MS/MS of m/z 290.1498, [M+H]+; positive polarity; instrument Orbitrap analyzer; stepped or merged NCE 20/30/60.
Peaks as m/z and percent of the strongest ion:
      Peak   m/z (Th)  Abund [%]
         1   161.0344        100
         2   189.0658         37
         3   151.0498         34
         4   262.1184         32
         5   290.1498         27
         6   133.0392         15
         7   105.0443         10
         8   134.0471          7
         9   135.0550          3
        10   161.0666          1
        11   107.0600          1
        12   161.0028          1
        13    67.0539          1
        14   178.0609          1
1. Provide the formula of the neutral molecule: C15H19N3O3
2. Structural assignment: CCOc1nc2ccc(C(=O)NCC3CCCO3)cc2[nH]1
